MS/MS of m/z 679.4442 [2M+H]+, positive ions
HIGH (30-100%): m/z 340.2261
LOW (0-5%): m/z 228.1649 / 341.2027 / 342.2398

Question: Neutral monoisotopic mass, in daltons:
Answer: 339.2171
Question: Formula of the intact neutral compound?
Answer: C18H25N7
Question: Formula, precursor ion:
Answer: C36H51N14+
Question: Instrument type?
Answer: Bruker timsTOF Pro 2
Question: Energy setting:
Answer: 20 eV
Question: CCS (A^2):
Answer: 261.5
